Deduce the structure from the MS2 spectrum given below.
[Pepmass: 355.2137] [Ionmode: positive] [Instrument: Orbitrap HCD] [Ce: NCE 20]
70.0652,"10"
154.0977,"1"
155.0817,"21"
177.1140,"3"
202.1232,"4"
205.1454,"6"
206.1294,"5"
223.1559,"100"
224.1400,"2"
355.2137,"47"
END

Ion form [M+H]+; neutral M computed as 355.2137 - 1.0073 = 354.2064.
5 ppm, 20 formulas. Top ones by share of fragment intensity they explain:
C17H27FN4O3 -0.8 ppm, 100%
C18H31N2O3P -2.3 ppm, 99%
C20H26N4O2 +2.4 ppm, 100%
C10H27FN10OS -2.8 ppm, 98%
C10H24F2N10O2 +3.5 ppm, 98%
Tie-break: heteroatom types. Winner C20H26N4O2 (+2.4 ppm, RDBE 10); runner-up C17H27FN4O3 needs more element kinds.
Interpretation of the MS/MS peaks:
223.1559 C11H19N4O+, loss of C9H8O
206.1294 C11H16N3O+, loss of C9H11NO
205.1454 C11H17N4+, loss of C9H10O2
202.1232 C13H16NO+, loss of C7H11N3O
155.0817 C7H11N2O2+, loss of C13H16N2
70.0652 C4H8N+, loss of C16H19N3O2; pyrrolinium (proline/pyrrolidine immonium)
Proposed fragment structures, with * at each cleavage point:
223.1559 *N1CCC(NC(=O)c2cn(C(C)C)cn2)C1
206.1294 *CCC(C*)NC(=O)c1cn(C(C)C)cn1
202.1232 *C1CCN(C(=O)CCc2ccccc2)C1
155.0817 *CC(=O)N1CCC(NC(*)=O)C1
Identified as CC(C)n1cnc(C(=O)NC2CCN(C(=O)CCc3ccccc3)C2)c1 (molecular formula C20H26N4O2).
